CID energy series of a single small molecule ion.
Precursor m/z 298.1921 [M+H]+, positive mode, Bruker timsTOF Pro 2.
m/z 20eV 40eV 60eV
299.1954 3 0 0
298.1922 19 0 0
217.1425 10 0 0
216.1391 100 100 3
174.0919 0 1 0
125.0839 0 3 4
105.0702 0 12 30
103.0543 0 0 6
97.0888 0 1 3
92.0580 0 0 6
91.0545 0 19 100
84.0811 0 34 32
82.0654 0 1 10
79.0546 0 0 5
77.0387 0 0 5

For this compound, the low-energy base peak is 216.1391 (C14H18NO+) and the high-energy base peak is 91.0545 (C7H7+).
Fragments	216.1391 C14H18NO+, 105.0702 C8H9+, 91.0545 C7H7+, 84.0811 C5H10N+, 82.0654 C5H8N+
Formula	C18H23N3O
Smiles	Cc1nccn1CC1CCCN1C(=O)CCc1ccccc1
Name	1-{2-[(2-methyl-1H-imidazol-1-yl)methyl]pyrrolidin-1-yl}-3-phenylpropan-1-one
